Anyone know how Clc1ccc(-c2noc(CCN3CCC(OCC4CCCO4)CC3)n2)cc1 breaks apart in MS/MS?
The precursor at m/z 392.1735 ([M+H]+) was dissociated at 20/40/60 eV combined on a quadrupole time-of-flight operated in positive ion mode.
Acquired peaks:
{"mz": 85.066, "int": 13}
{"mz": 96.081, "int": 6}
{"mz": 98.097, "int": 9}
{"mz": 155.107, "int": 4}
{"mz": 165.022, "int": 6}
{"mz": 198.149, "int": 100}
{"mz": 290.106, "int": 5}
{"mz": 392.174, "int": 40}
Collision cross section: 200.7
